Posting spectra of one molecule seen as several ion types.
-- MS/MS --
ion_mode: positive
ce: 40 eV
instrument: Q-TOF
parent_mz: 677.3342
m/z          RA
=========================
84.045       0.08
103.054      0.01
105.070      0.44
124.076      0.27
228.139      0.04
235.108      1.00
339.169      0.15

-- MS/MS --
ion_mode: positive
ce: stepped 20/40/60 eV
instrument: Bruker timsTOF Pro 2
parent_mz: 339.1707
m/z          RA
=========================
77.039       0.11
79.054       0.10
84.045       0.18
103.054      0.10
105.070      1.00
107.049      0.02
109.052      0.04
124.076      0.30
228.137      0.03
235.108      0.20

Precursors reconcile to 338.1635 from 677.3342 as [2M+H]+, 338.1634 from 339.1707 as [M+H]+.
FORMULA: C20H22N2O3
FRAGMENTS: from the [2M+H]+ precursor, 339.169 C20H23N2O3+; 235.108 C12H15N2O3+; 124.076 C7H10NO+; 105.070 C8H9+; 84.045 C4H6NO+
SMILES: Cc1cc(OC(C)c2ccccc2)ccc1NC(=O)C1CCC(=O)N1
NAME: N-[2-methyl-4-(1-phenylethoxy)phenyl]-5-oxopyrrolidine-2-carboxamide
